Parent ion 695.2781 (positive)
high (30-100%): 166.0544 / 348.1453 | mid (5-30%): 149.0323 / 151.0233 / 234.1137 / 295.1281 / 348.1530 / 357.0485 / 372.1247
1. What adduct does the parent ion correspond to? [2M+H]+
2. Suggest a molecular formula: C16H23F2NO3S
3. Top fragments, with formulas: 166.0544 C5H12NO3S+
4. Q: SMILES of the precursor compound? CC(C)(C)C(NC(=O)CCCS(C)(=O)=O)c1ccc(F)cc1F
5. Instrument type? Bruker timsTOF Pro 2
6. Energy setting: 40 eV
7. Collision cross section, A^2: 243.8
